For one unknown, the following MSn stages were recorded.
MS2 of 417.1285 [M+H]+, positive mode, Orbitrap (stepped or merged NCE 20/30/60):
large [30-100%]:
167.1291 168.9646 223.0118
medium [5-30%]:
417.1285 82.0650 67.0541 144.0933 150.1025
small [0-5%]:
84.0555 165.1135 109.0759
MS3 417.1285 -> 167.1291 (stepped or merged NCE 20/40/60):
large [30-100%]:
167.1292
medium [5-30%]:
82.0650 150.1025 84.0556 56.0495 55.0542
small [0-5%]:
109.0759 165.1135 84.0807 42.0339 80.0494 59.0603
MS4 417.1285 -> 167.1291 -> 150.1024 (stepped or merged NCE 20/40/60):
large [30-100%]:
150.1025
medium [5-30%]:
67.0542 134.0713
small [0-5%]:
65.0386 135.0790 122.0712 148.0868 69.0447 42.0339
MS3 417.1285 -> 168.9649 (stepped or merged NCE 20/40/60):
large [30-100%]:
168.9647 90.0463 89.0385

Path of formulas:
C20H26BrN4O+ -(C12H11BrO)-> C8H15N4+ -(H3N)-> C8H12N3+
C20H26BrN4O+ -(C13H20N4O)-> C7H6Br+
Elemental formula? C20H25BrN4O
Identify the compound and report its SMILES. Cn1cnnc1C1CCN(C(=O)C2(c3cccc(Br)c3)CCCC2)CC1
